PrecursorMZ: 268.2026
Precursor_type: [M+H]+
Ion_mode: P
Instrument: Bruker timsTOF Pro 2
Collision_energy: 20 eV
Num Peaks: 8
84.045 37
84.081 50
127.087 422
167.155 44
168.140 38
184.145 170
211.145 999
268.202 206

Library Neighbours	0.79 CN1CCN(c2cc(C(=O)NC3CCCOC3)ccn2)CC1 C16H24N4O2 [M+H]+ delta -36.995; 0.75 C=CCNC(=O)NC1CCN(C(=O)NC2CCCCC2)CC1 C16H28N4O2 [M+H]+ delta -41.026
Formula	C14H25N3O2
Fragments	211.145 C11H19N2O2+, 184.145 C9H18N3O+, 167.155 C10H19N2+, 127.087 C6H11N2O+, 84.081 C5H10N+
Diagnostic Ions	84.081 = tetrahydropyridinium (piperidine type)
Groups	amide; urea; piperidine
Smiles	CC(C)CC(=O)N1CCC(NC(=O)N2CCC2)CC1
